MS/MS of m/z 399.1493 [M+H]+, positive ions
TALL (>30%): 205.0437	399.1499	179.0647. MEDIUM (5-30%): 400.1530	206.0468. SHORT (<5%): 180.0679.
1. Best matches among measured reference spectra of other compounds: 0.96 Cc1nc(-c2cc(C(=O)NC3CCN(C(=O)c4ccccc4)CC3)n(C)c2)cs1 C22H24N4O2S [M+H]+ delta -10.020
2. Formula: C20H22N4O3S
3. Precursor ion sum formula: C20H23N4O3S+
4. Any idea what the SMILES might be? Cc1nc(-c2cc(C(=O)NC3CCN(C(=O)c4ccco4)CC3)n(C)c2)cs1
5. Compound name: N-[1-(furan-2-carbonyl)piperidin-4-yl]-1-methyl-4-(2-methyl-1,3-thiazol-4-yl)-1H-pyrrole-2-carboxamide
6. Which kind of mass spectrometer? Bruker timsTOF Pro 2
7. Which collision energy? 20 eV
8. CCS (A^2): 184.8
